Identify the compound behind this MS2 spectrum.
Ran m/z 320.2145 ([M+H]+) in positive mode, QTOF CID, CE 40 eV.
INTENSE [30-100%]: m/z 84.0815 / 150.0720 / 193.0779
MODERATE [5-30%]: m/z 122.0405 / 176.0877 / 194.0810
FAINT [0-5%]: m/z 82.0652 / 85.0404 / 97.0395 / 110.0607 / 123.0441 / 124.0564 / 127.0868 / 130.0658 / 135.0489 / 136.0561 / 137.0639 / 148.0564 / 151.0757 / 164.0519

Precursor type [M+H]+; M(neutral) = 320.2145 - 1.0073 = 319.2072 Da.
My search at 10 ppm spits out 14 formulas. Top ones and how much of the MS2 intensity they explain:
C15H27F2N3O2 +0.3 ppm, 19%
C20H30ClN +1.7 ppm, 57%
C18H26FN3O +3.9 ppm, 94%
C8H24F3N9O +5.1 ppm, 46%
C13H29N5O2S +9.5 ppm, 48%
Note: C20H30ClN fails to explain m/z 150.0720, but C18H26FN3O accounts for it as C9H9FN+.
C18H26FN3O explains the most fragment signal, so it is taken as the formula (+3.9 ppm, 7 rings plus double bonds).
Subformula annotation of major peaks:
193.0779 C10H10FN2O+, loss of C8H17N
176.0877 C11H11FN+, loss of C7H16N2O
150.0720 C9H9FN+, loss of C9H18N2O
137.0639 C8H8FN+, loss of C10H19N2O
122.0405 C7H5FN+, loss of C11H22N2O
110.0607 C6H8NO+, loss of C12H19FN2
84.0815 C5H10N+, loss of C13H17FN2O; tetrahydropyridinium (piperidine type)
Give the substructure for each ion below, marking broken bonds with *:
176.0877 *CCC(CC*)Nc1ccccc1F
122.0405 *C(*)Nc1ccccc1F
What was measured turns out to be CCC1(CNC(=O)N2CCC(Nc3ccccc3F)CC2)CC1, i.e. C18H26FN3O.
